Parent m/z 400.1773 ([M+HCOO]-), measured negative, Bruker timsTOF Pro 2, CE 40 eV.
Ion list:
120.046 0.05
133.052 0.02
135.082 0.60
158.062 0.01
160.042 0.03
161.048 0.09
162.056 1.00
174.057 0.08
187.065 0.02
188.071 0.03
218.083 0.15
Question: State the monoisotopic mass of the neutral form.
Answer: 355.1784
Question: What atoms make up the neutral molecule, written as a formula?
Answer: C21H25NO4
Question: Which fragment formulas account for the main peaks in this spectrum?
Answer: 218.083 C12H12NO3-, 174.057 C10H8NO2-, 162.056 C9H8NO2-, 161.048 C9H7NO2-, 135.082 C9H11O-, 120.046 C7H6NO-
Question: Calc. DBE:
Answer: 10
Question: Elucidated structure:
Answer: Cc1ccc(C)c(OCC(O)COc2ccc3c(c2)NC(=O)CC3)c1C
